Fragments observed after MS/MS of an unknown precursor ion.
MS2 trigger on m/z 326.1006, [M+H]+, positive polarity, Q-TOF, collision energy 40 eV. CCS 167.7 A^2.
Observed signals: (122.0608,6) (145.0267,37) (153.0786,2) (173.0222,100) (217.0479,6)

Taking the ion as [M+H]+, the neutral mass is 326.1006 - 1.0073 = 325.0933 Da.
Elemental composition C16H14F3NO3 (+2.3 ppm, RDBE 9), picked from 64 formulas within 10 ppm.
Explained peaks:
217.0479 C10H8F3O2+, loss of C6H7NO
145.0267 C7H4F3+, loss of C9H11NO3
Substructures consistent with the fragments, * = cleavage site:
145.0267 *c1cccc(C(F)(F)F)c1
The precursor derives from 2-(furan-2-yl)-4-[3-(trifluoromethyl)benzoyl]morpholine (C16H14F3NO3), SMILES O=C(c1cccc(C(F)(F)F)c1)N1CCOC(c2ccco2)C1.
